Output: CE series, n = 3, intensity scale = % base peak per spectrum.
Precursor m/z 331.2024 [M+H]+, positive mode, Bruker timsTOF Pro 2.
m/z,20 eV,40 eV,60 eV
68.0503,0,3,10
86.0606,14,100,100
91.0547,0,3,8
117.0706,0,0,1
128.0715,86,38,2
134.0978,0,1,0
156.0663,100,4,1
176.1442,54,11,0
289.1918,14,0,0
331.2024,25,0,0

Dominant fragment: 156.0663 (C7H10NO3+) at low energy, 86.0606 (C4H8NO+) at high energy.
Question: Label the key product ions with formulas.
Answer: 289.1918 C17H25N2O2+, 176.1442 C12H18N+, 156.0663 C7H10NO3+, 128.0715 C6H10NO2+, 86.0606 C4H8NO+
Question: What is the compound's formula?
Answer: C19H26N2O3
Question: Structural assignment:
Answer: CC(=O)N1CC(O)CC1C(=O)N1CC(c2ccccc2)(C(C)C)C1
